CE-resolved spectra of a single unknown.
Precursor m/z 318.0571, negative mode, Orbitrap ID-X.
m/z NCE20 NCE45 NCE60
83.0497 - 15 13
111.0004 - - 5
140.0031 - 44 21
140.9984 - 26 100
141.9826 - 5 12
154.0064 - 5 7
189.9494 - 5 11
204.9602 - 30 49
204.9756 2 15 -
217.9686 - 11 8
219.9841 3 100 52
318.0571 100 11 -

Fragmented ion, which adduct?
[M-H]-
Molecular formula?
C13H18ClNO4S
Proposed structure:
C(CNS(=O)(=O)c1ccc(OC)c(Cl)c1)C(O)C1CC1
